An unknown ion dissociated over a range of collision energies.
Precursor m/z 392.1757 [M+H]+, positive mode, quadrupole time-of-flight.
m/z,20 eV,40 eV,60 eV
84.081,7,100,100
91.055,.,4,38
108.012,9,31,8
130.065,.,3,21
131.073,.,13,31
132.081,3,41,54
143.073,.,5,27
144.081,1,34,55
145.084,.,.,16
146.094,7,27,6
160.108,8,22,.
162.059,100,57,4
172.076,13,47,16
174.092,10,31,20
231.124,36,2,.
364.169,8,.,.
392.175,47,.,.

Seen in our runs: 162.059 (C6H12NO2S+) tops the low-energy scan, 84.081 (C5H10N+) tops the high-energy scan.
fragments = 231.124 C12H15N4O+; 162.059 C6H12NO2S+; 108.012 C2H6NO2S+; 91.055 C7H7+; 84.081 C5H10N+
formula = C18H25N5O3S
smiles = Cc1ccc(-n2nnc(C(=O)N(C)C3CCN(S(C)(=O)=O)CC3)c2C)cc1
name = N-(1-methanesulfonylpiperidin-4-yl)-N,5-dimethyl-1-(4-methylphenyl)-1H-1,2,3-triazole-4-carboxamide
